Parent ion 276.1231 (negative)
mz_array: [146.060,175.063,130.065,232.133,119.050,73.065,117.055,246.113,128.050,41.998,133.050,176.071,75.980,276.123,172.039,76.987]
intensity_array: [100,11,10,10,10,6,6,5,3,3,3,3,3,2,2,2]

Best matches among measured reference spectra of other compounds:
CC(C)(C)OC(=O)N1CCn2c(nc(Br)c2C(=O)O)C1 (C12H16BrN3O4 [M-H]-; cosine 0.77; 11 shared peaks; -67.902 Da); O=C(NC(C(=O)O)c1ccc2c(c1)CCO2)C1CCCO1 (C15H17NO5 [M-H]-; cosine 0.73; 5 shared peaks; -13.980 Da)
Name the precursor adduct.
[M-H]-
What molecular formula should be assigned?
C15H19NO4
Diagnostic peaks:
41.998 = cyanate
Assigned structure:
CC(C)(C)OC(=O)N1CCc2ccccc2C1C(=O)O
MS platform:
Orbitrap ID-X
CE:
15% (normalized)
